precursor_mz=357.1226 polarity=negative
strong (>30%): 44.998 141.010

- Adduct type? [M+HCOO]-
- MolecularFormula: C15H21ClN2O3
- Identify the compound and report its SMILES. Cc1cc(Cl)ccc1OCCCC(=O)NN1CCOCC1
- Instrument: Orbitrap ID-X
- Which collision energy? 20% (normalized)
